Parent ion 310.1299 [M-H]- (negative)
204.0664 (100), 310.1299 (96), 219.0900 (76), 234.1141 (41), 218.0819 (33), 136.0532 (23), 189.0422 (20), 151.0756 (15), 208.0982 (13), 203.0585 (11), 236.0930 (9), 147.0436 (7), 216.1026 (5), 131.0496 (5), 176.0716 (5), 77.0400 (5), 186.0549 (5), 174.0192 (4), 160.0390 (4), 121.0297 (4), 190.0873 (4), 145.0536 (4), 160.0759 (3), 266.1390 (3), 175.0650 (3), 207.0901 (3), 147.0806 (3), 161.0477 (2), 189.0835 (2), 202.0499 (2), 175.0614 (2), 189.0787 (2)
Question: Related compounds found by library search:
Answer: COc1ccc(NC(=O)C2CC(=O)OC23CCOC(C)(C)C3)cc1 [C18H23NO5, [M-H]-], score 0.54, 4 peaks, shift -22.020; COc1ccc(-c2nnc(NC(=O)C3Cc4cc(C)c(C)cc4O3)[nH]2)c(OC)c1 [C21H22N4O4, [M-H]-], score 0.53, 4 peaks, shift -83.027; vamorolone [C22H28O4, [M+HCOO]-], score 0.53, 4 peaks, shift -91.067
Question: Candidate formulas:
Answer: C15H21NO6 (+0.9 ppm), C12H22FNO7 (-2.7 ppm), C16H17N5O2 (-3.4 ppm), C10H22ClN5O4 (+3.7 ppm); 26 CHNOPSFCl formulas within 10 ppm
Question: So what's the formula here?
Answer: C15H21NO6
Question: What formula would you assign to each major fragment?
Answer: 236.0930 C12H14NO4-; 234.1141 C13H16NO3-; 218.0819 C12H12NO3-; 208.0982 C11H14NO3-; 204.0664 C11H10NO3-; 151.0756 C9H11O2-; 147.0436 C9H7O2-; 136.0532 C8H8O2-
Question: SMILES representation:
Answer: COc1cc(C(=O)N(CCOC)CC(=O)O)cc(OC)c1C
Question: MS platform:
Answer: Bruker timsTOF Pro 2
Question: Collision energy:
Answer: 20/40/60 eV combined
Question: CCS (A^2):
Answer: 178.2
